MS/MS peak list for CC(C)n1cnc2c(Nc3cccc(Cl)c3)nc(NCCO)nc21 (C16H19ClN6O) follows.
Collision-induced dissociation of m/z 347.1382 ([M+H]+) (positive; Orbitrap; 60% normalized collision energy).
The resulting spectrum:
# major (30-100%)
288.065 [C13H11ClN5O+] 287.081 [C13H12ClN6+] 270.055 [C13H9ClN5+] 245.059 245.023 244.039 [C11H7ClN5+]
# moderate (5-30%)
305.092 [C13H14ClN6O+] 261.065 [C11H10ClN6+] 251.104 [C13H11N6+] 243.044 219.044 208.075 179.037 161.046 [C7H5N4O+] 160.062 [C7H6N5+] 135.030 133.051 128.026 [C6H7ClN+] 108.056 44.050 [C2H6N+]
